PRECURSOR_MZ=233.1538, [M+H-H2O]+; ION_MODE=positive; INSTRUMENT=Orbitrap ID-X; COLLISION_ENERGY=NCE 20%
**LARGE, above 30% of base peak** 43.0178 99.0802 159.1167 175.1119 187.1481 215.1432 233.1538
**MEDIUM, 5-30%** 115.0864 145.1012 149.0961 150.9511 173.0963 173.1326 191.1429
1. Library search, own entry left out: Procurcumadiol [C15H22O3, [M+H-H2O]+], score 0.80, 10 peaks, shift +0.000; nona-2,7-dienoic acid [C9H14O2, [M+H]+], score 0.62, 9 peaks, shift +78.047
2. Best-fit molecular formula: C15H22O3
3. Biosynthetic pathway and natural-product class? Terpenoids > Sesquiterpenoids > Guaiane sesquiterpenoids
4. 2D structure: CC1=CC(=O)C(=C(C)C)CC2C(C)(O)CCC12O
5. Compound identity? Aerugidiol
6. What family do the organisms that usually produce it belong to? Zingiberaceae
